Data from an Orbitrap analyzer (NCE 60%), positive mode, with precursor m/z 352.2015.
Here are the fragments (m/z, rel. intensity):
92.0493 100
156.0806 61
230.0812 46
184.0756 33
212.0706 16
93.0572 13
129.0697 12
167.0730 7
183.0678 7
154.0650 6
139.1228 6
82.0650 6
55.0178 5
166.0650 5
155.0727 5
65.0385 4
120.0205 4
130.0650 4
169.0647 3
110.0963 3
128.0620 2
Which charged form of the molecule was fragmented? [M+H]+. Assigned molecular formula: C21H25N3O2. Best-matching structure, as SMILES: O=C(c1cccc(OCc2cccnc2)c1)N1CCC2CNCC2CC1.
